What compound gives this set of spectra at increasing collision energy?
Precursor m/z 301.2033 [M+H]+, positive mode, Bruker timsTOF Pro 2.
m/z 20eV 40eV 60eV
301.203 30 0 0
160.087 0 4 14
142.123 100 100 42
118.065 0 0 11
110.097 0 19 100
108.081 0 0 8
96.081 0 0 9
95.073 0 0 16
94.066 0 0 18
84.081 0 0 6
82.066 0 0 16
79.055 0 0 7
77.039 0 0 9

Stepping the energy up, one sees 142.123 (C8H16NO+) lose its lead to 110.097 (C7H12N+).
- Which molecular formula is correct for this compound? C17H24N4O
- 2D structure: COCC1CCCN(Cc2nnc(-c3ccccc3)n2C)C1
